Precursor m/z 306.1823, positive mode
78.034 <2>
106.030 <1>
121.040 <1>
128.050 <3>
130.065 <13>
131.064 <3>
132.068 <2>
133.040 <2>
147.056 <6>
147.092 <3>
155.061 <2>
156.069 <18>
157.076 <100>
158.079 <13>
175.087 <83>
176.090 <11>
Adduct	[M+H]+
Neutral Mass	305.1739
Formula	C16H23N3O3
Precursor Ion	C16H24N3O3+
Fragments	175.087 C10H11N2O+; 157.076 C10H9N2+; 156.069 C10H8N2+; 147.092 C9H11N2+; 147.056 C8H7N2O+; 130.065 C9H8N+; 128.050 C9H6N+
Rdbe	7
Groups	carboxylic acid; amide; pyridine; pyrrolidine
Smiles	CC(C)CC(NC(=O)c1cccnc1N1CCCC1)C(=O)O
Name	(2R)-4-methyl-2-{[2-(pyrrolidin-1-yl)pyridin-3-yl]formamido}pentanoic acid
Instrument	Bruker timsTOF Pro 2
Collision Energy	40 eV
Ccs	176.0
